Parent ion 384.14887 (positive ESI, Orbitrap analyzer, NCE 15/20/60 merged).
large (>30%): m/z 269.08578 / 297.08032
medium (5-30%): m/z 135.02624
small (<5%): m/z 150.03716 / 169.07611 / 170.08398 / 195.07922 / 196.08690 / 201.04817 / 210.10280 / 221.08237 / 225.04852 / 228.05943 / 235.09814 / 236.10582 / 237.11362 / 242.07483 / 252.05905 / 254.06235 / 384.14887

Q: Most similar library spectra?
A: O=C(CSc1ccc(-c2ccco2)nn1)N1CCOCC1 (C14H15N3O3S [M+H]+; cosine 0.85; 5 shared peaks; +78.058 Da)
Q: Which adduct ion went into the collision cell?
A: [M+H]+
Q: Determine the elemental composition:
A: C19H21N5O2S
Q: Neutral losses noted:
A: C4H9NO (morpholine) to 297.08032
Q: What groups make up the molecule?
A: amide; thioether; benzene ring; morpholine; pyrazole
Q: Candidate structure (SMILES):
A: Cc1ccc(-n2ncc3c(C)nnc(SCC(=O)N4CCOCC4)c32)cc1
